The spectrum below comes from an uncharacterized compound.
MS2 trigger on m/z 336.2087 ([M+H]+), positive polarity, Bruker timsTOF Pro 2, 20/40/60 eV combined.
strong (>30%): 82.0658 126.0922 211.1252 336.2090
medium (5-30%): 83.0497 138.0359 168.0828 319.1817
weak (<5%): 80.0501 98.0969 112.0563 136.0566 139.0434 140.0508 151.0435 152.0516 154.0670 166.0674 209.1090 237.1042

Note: [M+H]+ assumed; M = 336.2087 - 1.0073 = 335.2014 Da.
Of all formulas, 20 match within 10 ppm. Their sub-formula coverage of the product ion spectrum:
C18H26FN3O2 +1.5 ppm, 98%
C21H25N3O +5.0 ppm, 98%
C11H23F2N9O +6.1 ppm, 94%
C14H22FN9 +9.6 ppm, 95%
The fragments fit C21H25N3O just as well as C18H26FN3O2, but the true formula is C18H26FN3O2 (+1.5 ppm, RDBE 7).
Subformula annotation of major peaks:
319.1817 C18H24FN2O2+, loss of ammonia (H3N)
211.1252 C11H16FN2O+, loss of C7H11NO
168.0828 C9H11FNO+, loss of C9H16N2O
139.0434 C7H6FNO+, loss of C11H21N2O
138.0359 C7H5FNO+, loss of C11H22N2O
136.0566 C8H7FN+, loss of C10H20N2O2
126.0922 C7H12NO+, loss of C11H15FN2O
83.0497 C5H7O+, loss of C13H20FN3O
82.0658 C5H8N+, loss of C13H19FN2O2
Interpreted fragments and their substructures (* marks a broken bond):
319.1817 *CCC(CC*)CC(=O)N1CCN(c2ccc(F)cc2OC)CC1
211.1252 *N1CCN(c2ccc(F)cc2OC)CC1
139.0434 *N(*)c1ccc(F)cc1OC
138.0359 *N(*)c1ccc(F)cc1OC
Match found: C18H26FN3O2 / N1(C(=O)CC2CCNCC2)CCN(c2ccc(F)cc2OC)CC1
